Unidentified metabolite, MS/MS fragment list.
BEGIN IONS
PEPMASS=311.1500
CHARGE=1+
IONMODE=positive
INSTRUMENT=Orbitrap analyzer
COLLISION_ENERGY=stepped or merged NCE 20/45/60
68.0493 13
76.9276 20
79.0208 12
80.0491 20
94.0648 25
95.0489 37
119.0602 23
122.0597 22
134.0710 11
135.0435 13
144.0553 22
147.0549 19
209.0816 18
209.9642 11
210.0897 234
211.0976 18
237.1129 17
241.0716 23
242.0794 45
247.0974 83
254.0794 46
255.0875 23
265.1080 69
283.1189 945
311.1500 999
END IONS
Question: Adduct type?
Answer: [M+H]+
Question: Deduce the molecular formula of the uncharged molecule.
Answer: C17H18N4O2
Question: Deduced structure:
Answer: CCCc1c(C(=O)OCC)cnc2nc(-c3ccccc3)nn12
Question: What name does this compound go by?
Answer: ethyl 2-phenyl-7-propyl[1,2,4]triazolo[1,5-a]pyrimidine-6-carboxylate
